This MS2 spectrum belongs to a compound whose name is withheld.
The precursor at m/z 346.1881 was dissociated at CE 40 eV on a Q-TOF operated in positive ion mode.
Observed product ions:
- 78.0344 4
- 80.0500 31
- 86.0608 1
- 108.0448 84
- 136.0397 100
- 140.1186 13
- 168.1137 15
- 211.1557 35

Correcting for [M+H]+, the parent compound comes out at 346.1881 - 1.0073 = 345.1808 Da.
How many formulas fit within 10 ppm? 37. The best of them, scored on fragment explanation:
C14H24FN5O4 -1.2 ppm, 100%
C17H23N5O3 +2.1 ppm, 100%
C15H28N3O4P -2.7 ppm, 100%
C12H24ClN9O +4.6 ppm, 100%
Tied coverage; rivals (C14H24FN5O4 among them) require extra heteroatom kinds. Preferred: C17H23N5O3, +2.1 ppm, RDBE 9.
How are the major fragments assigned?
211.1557 C10H19N4O+, loss of C7H5NO2
168.1137 C8H14N3O+, loss of C9H10N2O2
140.1186 C7H14N3+, loss of C10H10N2O3
136.0397 C7H6NO2+, loss of C10H18N4O
108.0448 C6H6NO+, loss of C11H18N4O2
80.0500 C5H6N+, loss of C12H18N4O3
78.0344 C5H4N+, loss of C12H20N4O3
Spectrum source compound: CC(C)(C)c1n[nH]c(C2CN(C(=O)Cn3ccccc3=O)CCO2)n1, C17H23N5O3.
